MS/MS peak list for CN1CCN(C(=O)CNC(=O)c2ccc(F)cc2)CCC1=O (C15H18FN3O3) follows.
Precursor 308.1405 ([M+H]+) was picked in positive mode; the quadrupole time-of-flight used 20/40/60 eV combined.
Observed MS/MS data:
# >30%
87.093 [C4H11N2+] 95.030 [C6H4F+] 123.024 [C7H4FO+] 129.104
# 5-30%
180.045 308.142 [C15H19FN3O3+]
